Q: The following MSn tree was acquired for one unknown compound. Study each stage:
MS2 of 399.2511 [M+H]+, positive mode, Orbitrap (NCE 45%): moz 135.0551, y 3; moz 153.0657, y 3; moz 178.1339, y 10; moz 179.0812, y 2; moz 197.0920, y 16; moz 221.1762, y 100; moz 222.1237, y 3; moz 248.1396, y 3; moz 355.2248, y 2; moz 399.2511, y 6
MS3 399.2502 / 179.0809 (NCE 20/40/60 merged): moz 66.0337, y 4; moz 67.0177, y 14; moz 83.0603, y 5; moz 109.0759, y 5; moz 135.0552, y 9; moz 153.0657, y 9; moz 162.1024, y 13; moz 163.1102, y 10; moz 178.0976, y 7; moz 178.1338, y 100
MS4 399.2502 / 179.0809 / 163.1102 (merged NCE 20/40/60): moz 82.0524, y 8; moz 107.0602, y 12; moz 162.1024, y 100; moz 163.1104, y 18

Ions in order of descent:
C21H31N6O2+, minus C12H20N4 gives C9H11N2O2+
1. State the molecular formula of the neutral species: C21H30N6O2
2. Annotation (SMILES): Cc1cc(N2CCN(C(=O)c3n[nH]c4c3CC(C)OC4C)CC2)nc(C(C)C)n1
